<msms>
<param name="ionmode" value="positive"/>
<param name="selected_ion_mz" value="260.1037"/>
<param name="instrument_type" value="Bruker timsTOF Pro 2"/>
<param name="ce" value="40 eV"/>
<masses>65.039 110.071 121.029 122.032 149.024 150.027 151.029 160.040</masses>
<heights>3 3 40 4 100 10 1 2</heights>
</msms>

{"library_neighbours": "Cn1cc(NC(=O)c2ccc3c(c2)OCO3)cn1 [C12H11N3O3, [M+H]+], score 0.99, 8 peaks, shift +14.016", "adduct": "[M+H]+", "formula": "C13H13N3O3", "precursor_ion": "C13H14N3O3+", "groups": "amide, benzene ring, pyrazole", "smiles": "CCn1cc(NC(=O)c2ccc3c(c2)OCO3)cn1", "name": "N-(1-ethyl-1H-pyrazol-4-yl)-1,3-dioxaindane-5-carboxamide"}
